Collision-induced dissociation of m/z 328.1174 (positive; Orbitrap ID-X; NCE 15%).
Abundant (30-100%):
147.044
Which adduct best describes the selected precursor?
[M+H]+
Formula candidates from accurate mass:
C18H17NO5 (-1.7 ppm), C8H19Cl2N9O (+3.6 ppm), C9H16F3N7OS (+3.7 ppm), C11H22FN3O3S2 (+4.5 ppm); 26 CHNOPSFCl formulas within 5 ppm
Anyone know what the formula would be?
C18H17NO5
Structure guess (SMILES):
COc1ccccc1OCC(=O)NCc1ccc(-c2ccco2)o1
